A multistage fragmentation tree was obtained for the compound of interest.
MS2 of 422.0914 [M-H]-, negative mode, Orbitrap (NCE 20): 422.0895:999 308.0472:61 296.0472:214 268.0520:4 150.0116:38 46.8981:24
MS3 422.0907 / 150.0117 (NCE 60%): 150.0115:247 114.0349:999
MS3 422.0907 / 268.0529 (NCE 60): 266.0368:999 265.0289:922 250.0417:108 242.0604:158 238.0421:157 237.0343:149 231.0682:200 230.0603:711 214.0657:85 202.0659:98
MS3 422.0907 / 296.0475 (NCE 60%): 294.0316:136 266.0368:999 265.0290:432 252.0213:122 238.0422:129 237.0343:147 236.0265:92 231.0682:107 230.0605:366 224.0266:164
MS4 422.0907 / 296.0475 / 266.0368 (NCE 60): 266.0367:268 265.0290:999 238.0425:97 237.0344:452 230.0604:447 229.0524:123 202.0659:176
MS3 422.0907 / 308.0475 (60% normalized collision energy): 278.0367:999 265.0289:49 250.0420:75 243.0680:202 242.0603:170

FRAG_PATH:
C22H17ClN3O4-, minus C14H12N2O4 gives C8H5ClN-
C22H17ClN3O4-, minus C6H6N2O3 gives C16H11ClNO-
C22H17ClN3O4-, minus C5H6N2O2 gives C17H11ClNO2-, minus CH2O gives C16H9ClNO-
C22H17ClN3O4-, minus C4H6N2O2 gives C18H11ClNO2-
From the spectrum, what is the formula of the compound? C22H18ClN3O4. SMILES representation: CN1CC(=O)N2C(Cc3cc4c(cc3C2c2c[nH]c3ccc(Cl)cc23)OCO4)C1=O.
